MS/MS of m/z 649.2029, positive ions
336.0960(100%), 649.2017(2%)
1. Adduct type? [2M+Na]+
2. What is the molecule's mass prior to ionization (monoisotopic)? 313.1063
3. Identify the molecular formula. C16H15N3O4
4. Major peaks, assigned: 336.0960 C16H15N3NaO4+
5. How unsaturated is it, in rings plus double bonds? 11
6. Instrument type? Bruker timsTOF Pro 2
7. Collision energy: stepped 20/40/60 eV
8. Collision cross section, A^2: 247.4
